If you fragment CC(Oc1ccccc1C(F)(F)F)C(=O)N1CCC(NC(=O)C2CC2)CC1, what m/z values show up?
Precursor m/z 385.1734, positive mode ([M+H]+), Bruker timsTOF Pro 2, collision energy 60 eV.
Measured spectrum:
82.0658 84 C5H8N+
84.0811 34 C5H10N+
95.0295 22
123.0249 13
138.0922 38
143.0311 100
149.0406 18
169.0473 12
CCS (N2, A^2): 185.2
